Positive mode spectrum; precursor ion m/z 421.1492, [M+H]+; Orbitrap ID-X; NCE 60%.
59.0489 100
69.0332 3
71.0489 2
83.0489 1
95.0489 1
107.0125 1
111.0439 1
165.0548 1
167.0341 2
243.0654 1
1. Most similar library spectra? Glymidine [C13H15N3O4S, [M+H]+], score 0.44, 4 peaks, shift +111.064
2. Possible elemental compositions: C21H24O9 (-0.3 ppm), C15H25FN6O3S2 (+1.3 ppm), C16H27F3O7S (-2.5 ppm); 100 CHNOPSFCl formulas within 5 ppm
3. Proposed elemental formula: C21H24O9
4. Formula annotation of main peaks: 59.0489 C3H7O+
5. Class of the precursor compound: Organooxygen compounds / Carbonyl compounds
6. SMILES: COC(=O)c1cc(OC)cc(OC)c1C(=O)c1coc(CC(C)OC)c(OC)c1=O
